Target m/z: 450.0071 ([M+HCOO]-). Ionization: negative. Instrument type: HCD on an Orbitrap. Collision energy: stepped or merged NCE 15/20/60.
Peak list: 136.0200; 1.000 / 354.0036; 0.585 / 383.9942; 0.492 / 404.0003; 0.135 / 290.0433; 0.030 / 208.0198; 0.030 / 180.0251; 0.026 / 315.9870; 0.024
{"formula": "C16H8F5NO4S", "smiles": "N#Cc1cc(F)cc(Oc2ccc3c(c2C(F)F)C(O)C(F)(F)S3(=O)=O)c1", "name": "HIF-2alpha-IN-1"}
